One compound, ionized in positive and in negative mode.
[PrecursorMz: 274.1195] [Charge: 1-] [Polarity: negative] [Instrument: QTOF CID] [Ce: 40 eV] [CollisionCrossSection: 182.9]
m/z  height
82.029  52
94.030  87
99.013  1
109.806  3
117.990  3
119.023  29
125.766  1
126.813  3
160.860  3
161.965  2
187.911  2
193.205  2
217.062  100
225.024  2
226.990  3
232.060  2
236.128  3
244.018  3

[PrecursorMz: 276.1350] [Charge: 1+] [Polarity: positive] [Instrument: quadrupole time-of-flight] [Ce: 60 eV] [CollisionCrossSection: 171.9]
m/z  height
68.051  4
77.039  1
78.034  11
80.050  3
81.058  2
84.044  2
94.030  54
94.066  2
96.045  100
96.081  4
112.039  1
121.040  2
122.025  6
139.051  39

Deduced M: 275.1268 from 274.1195 as [M-H]-; 275.1277 from 276.1350 as [M+H]+.
Which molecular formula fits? C14H17N3O3
Main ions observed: from the [M+H]+ precursor, 139.051 C6H7N2O2+, 122.025 C6H4NO2+, 96.045 C5H6NO+, 94.030 C5H4NO+, 78.034 C5H4N+
SMILES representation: Cc1noc(C)c1C(C)(C)NC(=O)c1cncc(O)c1
